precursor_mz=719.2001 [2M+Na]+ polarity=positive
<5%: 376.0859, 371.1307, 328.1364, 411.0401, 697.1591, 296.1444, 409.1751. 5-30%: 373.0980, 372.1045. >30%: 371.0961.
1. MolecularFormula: C16H17FN4O2S
2. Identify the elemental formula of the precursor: C32H34F2N8NaO4S2+
3. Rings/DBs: 10
4. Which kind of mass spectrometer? Bruker timsTOF Pro 2
5. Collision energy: 20 eV
6. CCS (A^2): 255.2
